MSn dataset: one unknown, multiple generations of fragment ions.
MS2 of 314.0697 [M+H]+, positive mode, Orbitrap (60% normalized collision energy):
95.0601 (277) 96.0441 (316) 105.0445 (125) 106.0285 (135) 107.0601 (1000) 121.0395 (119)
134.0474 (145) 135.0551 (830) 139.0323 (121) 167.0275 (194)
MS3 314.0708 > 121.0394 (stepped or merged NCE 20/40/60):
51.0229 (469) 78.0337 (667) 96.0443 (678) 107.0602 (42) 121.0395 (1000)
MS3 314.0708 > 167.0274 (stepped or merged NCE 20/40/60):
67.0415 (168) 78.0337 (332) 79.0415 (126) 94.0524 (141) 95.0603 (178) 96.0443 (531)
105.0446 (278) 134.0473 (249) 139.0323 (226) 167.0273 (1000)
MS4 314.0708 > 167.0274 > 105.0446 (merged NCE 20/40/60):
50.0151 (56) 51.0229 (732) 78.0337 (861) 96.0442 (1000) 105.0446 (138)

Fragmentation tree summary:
C14H12N5O2S+ -(C8H7N3OS)-> C6H5N2O+
C14H12N5O2S+ -(C7H5N3O)-> C7H7N2OS+ -(CH2OS)-> C6H5N2+
What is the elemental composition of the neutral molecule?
C14H11N5O2S
Please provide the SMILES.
O=C(CSc1nnc(-c2cccnc2)o1)Nc1ccccn1
